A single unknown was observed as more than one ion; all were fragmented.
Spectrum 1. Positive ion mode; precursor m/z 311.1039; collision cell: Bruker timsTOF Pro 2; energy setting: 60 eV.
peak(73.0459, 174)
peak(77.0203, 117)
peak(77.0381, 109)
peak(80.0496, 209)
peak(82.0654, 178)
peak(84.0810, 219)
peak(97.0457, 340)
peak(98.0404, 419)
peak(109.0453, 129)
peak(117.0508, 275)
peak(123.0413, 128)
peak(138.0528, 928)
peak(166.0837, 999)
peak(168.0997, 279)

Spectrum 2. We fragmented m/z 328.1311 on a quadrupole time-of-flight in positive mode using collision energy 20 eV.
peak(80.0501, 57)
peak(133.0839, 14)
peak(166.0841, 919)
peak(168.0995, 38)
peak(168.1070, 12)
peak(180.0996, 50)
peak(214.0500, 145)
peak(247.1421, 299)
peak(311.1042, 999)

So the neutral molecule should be 310.0966 from 311.1039 as [M+H]+; 310.0973 from 328.1311 as [M+NH4]+.
FORMULA	C12H17F3N2O2S
FRAGMENTS	from the [M+NH4]+ precursor, 311.1042 C12H18F3N2O2S+, 168.0995 C7H13F3N+, 166.0841 C7H11F3N+
SMILES	N#CC1(CS(=O)(=O)N2CCCC(CC(F)(F)F)C2)CC1
